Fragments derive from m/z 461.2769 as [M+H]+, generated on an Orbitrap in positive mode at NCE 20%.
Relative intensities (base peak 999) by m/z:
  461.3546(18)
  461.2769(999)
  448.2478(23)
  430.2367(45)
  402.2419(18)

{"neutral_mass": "460.2699", "candidate_formulas": "C25H40N4S2 (+0.4 ppm), C25H32N8O (-0.6 ppm), C27H35F3N2O (-1.1 ppm), C14H34F2N10O5 (+3.2 ppm), C19H42F2N4O2S2 (-4.6 ppm); 53 CHNOPSFCl formulas within 5 ppm", "formula": "C25H32N8O", "class": "Diazinanes / Piperazines", "name": "Milciclib", "smiles": "CNC(=O)c1nn(C)c2c1C(C)(C)Cc1cnc(Nc3ccc(N4CCN(C)CC4)cc3)nc1-2"}
